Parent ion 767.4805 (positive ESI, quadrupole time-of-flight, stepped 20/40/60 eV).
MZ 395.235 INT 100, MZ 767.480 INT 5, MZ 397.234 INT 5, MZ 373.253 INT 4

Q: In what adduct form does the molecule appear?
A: [2M+Na]+
Q: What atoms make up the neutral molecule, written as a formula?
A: C19H36N2O3S
